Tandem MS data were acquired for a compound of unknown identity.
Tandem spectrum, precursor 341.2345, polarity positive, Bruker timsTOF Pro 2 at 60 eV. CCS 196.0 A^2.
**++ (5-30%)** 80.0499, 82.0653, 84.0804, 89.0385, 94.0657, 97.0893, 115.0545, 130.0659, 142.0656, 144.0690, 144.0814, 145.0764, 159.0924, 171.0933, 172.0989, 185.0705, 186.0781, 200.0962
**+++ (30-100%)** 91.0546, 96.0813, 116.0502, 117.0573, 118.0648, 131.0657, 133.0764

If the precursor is [M+H]+, then M = 341.2345 - 1.0073 = 340.2272 Da.
20 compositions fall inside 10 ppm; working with C20H28N4O (+2.7 ppm; RDBE 9).
Assign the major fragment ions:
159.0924 C10H11N2+, loss of C10H18N2O
133.0764 C8H9N2+, loss of C12H20N2O
118.0648 C8H8N+, loss of C12H21N3O
117.0573 C8H7N+, loss of C12H22N3O
116.0502 C8H6N+, loss of C12H23N3O
96.0813 C6H10N+, loss of C14H19N3O
91.0546 C7H7+, loss of C13H22N4O; benzyl/tropylium
84.0804 C5H10N+, loss of C15H19N3O; tetrahydropyridinium (piperidine type)
82.0653 C5H8N+, loss of C15H21N3O
Fragment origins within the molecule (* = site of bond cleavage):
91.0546 *Cc1cccc(*)c1
84.0804 *N1CCCCC1
82.0653 *N1CCCCC1
Name: (2R,3R)-2-methyl-3-(3-{3-[(piperidin-1-yl)methyl]phenyl}-1,2,4-oxadiazol-5-yl)piperidine; Formula: C20H28N4O; SMILES: C1CCNC(C)C1c1nc(-c2cccc(CN3CCCCC3)c2)no1
